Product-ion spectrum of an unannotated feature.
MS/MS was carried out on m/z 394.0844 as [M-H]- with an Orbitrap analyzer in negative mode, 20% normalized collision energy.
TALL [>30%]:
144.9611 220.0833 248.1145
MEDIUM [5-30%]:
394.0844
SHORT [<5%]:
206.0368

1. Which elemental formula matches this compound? C17H19Cl2N5O2
2. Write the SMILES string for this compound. Cc1nnc(CNC(=O)C2CCCN2C(=O)c2cc(Cl)ccc2Cl)n1C
